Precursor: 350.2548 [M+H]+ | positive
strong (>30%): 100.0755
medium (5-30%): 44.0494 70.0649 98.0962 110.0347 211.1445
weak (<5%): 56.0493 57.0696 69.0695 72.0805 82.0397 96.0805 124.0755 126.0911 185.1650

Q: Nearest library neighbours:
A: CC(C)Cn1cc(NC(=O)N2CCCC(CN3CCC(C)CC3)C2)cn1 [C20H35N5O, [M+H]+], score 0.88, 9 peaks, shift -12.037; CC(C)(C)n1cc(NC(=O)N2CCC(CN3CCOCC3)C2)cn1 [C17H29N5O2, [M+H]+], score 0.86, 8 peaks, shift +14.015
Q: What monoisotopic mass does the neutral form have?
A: 349.2478
Q: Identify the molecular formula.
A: C18H31N5O2
Q: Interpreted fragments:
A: 211.1445 C11H19N2O2+; 124.0755 C7H10NO+; 110.0347 C4H4N3O+; 100.0755 C5H10NO+; 98.0962 C6H12N+; 96.0805 C6H10N+; 70.0649 C4H8N+; 44.0494 C2H6N+
Q: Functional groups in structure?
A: tertiary amine; urea; piperidine; morpholine; pyrazole
Q: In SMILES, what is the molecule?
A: CC(C)(C)n1cc(NC(=O)N2CCCC(CN3CCOCC3)C2)cn1
Q: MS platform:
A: Orbitrap ID-X
Q: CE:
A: NCE 60%
